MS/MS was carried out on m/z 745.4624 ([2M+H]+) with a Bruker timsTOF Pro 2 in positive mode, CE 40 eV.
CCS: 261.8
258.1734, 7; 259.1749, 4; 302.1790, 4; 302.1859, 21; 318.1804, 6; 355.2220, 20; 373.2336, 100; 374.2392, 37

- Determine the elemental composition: C19H28N6O2
- Assign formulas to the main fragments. 373.2336 C19H29N6O2+
- Tentative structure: C=CC(C)ONC(=O)N1CCc2nnc(N3CC4CN(C)CC4C3)cc2C1
